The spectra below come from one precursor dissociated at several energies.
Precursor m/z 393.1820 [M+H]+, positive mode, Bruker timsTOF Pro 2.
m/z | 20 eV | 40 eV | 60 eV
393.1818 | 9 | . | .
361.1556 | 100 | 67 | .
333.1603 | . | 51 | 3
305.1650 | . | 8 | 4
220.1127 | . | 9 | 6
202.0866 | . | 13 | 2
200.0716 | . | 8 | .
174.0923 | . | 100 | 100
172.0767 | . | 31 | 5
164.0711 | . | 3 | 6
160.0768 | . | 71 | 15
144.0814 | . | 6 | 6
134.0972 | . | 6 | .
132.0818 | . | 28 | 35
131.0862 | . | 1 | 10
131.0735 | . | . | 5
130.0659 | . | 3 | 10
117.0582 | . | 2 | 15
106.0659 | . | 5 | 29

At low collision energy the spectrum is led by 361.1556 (C22H21N2O3+); at high energy, 174.0923 (C11H12NO+) takes over.
{"fragments": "361.1556 C22H21N2O3+; 333.1603 C21H21N2O2+; 202.0866 C12H12NO2+; 174.0923 C11H12NO+; 172.0767 C11H10NO+; 160.0768 C10H10NO+; 132.0818 C9H10N+; 117.0582 C8H7N+", "formula": "C23H24N2O4", "smiles": "COC(=O)c1cccc2c1CCCN2C(=O)Cc1ccc(N2CCCC2=O)cc1"}
